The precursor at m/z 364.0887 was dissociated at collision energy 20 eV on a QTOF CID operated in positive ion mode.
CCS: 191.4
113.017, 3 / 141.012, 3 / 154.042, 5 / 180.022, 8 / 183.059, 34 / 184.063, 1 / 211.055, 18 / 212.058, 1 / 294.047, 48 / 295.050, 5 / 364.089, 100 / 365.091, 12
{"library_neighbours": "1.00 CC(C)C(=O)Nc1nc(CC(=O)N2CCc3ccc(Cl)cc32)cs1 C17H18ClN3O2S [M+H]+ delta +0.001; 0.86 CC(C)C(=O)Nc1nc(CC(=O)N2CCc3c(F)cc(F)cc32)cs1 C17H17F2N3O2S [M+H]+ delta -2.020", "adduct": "[M+H]+", "formula": "C17H18ClN3O2S", "fragments": "294.047 C13H13ClN3OS+; 183.059 C8H11N2OS+; 180.022 C9H7ClNO+", "smiles": "CC(C)C(=O)Nc1nc(CC(=O)N2CCc3c(Cl)cccc32)cs1", "name": "N-{4-[2-(4-chloro-2,3-dihydro-1H-indol-1-yl)-2-oxoethyl]-1,3-thiazol-2-yl}-2-methylpropanamide"}
